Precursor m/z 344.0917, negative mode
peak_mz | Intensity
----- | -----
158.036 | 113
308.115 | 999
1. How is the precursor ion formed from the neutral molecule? [M+Cl]-
2. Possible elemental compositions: C8H16F5N5O2 (-0.4 ppm), C16H15N5O2 (-0.9 ppm), C11H18F3N5S (-3.9 ppm); 16 CHNOPSFCl formulas within 5 ppm
3. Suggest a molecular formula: C16H15N5O2
4. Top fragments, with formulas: 308.115 C16H14N5O2-, 158.036 C8H4N3O-
5. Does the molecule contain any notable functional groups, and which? amide, methoxy, benzene ring
6. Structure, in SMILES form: COc1ccccc1C=NNC(=O)Cn1nc2ccccc2n1
7. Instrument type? Orbitrap ID-X
8. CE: NCE 20%
